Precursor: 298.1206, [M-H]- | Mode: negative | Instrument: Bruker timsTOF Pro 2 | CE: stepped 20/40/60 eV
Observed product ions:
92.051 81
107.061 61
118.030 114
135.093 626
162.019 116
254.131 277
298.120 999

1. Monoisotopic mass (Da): 299.1270
2. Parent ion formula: C16H16N3O3-
3. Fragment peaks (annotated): 254.131 C15H16N3O-; 162.019 C8H4NO3-; 135.093 C8H11N2-; 118.030 C7H4NO-; 92.051 C6H6N-
4. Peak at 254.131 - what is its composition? C15H16N3O-
5. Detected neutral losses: CO2 (carbon dioxide) to 254.131
6. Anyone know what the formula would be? C16H17N3O3
7. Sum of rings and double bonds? 10
8. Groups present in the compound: carboxylic acid; amide; benzene ring; pyrimidine
9. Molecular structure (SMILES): Cc1ncc(C(=O)Nc2cccc(C(=O)O)c2)c(C(C)C)n1
10. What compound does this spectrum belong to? 3-[2-methyl-4-(propan-2-yl)pyrimidine-5-amido]benzoic acid
